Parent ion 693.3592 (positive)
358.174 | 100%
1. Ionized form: [2M+Na]+
2. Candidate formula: C17H25N3O4
3. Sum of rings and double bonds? 7
4. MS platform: Bruker timsTOF Pro 2
5. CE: 20 eV
6. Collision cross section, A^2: 252.7
